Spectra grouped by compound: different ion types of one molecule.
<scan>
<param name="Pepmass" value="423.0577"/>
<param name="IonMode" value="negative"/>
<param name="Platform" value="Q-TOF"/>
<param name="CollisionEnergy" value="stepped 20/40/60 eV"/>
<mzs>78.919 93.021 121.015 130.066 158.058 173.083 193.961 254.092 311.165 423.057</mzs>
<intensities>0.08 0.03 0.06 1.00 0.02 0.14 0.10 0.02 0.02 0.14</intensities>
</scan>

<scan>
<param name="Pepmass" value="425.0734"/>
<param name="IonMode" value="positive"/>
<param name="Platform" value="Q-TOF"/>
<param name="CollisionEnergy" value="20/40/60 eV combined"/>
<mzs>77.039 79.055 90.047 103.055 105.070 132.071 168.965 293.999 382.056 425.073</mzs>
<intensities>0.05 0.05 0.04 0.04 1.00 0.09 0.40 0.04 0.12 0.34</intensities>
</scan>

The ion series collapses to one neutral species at 424.0650 from 423.0577 as [M-H]-, 424.0661 from 425.0734 as [M+H]+.
Q: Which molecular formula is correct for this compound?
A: C19H17BrN6O
Q: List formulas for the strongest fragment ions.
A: from the [M-H]- precursor, 173.083 C9H9N4-; 78.919 Br-
Q: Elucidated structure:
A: Cc1ccc(Cc2nnn(Cc3nc(Cc4cccc(Br)c4)no3)n2)cc1
